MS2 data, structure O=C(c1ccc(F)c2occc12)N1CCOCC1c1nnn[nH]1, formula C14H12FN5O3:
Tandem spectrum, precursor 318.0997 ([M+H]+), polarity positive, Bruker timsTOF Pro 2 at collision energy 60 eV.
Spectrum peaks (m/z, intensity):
81.0137 (2), 107.0301 (77, C7H4F+), 135.0248 (100, C8H4FO+), 153.0355 (2), 163.0242 (53, C6H3N4O2+)
